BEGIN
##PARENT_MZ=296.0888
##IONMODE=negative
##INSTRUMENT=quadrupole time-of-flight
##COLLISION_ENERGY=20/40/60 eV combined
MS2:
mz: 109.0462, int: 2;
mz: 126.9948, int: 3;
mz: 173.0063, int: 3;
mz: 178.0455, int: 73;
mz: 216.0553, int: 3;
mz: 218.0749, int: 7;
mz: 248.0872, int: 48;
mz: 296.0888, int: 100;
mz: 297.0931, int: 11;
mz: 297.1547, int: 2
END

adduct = [M-H]-
candidate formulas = C13H19N3OS2 (-3.0 ppm), C11H10F3N7 (+3.7 ppm), C15H14F3NO2 (-5.3 ppm), C8H17ClFN7S (+7.4 ppm), C10H12FN7O3 (-8.4 ppm); 38 CHNOPSFCl formulas within 10 ppm
formula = C13H19N3OS2
fragments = 178.0455 C8H8N3S-
smiles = Cc1csc2nc(C)nc(NC(CCO)CSC)c12
